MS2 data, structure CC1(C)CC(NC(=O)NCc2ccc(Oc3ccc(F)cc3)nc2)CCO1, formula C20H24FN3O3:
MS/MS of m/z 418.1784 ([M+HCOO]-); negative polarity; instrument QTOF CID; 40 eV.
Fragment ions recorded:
188.0519   999
111.0259   211
217.0792   196
243.0569   119
372.1731   41
183.1140   37
242.0742   37
372.1806   37
296.1274   26
243.0687   24
244.0530   23
Ion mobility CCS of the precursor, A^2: 211.4
